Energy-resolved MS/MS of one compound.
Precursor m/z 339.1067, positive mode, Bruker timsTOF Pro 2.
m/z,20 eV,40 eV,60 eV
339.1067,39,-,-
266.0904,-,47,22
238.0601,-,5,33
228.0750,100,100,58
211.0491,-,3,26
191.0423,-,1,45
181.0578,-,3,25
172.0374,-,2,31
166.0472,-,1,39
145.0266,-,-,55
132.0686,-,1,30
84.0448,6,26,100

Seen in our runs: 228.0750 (C10H9F3N3+) tops the low-energy scan, 84.0448 (C4H6NO+) tops the high-energy scan.
adduct	[M+H]+
formula	C15H13F3N4O2
smiles	O=C1CCC(C(=O)Nc2ccn(-c3cccc(C(F)(F)F)c3)n2)N1
